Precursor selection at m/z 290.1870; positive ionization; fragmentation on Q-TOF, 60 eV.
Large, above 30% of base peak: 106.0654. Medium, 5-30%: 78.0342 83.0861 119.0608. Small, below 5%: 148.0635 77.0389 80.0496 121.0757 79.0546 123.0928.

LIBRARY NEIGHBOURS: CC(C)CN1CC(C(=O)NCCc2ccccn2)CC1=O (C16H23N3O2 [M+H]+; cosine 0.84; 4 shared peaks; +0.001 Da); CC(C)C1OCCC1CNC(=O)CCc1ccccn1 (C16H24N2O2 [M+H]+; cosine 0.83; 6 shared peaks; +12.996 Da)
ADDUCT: [M+H]+
FORMULA: C16H23N3O2
SMILES: c1ccnc(C(C)NC(=O)CNC(=O)C2CCCCC2)c1
